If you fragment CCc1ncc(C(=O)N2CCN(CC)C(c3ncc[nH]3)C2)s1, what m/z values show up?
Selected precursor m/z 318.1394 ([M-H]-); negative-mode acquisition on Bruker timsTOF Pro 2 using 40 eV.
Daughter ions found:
80.039 : 0.02;
92.026 : 0.06;
106.043 : 0.11;
107.049 : 0.16;
112.024 : 0.29;
134.037 : 0.05;
134.074 : 0.05;
136.087 : 0.35;
145.027 : 0.15;
145.031 : 0.08;
179.129 : 1.00;
246.136 : 0.09
